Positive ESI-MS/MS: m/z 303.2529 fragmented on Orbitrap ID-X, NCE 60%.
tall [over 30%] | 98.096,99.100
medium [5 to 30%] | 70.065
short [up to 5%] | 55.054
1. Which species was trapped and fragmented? [M+H]+
2. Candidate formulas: C17H34O4 (-0.3 ppm), C18H35FS (+4.2 ppm), C18H30N4 (-4.7 ppm)
3. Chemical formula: C17H34O4
4. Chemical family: Lipids and lipid-like molecules > Glycerolipids > Monoradylglycerols
5. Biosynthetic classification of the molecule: Fatty acids / Glycerolipids / Monoacylglycerols
6. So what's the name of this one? Monomyristin
7. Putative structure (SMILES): CCCCCCCCCCCCCC(=O)OCC(O)CO
8. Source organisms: Serenoa repens, Caenorhabditis elegans
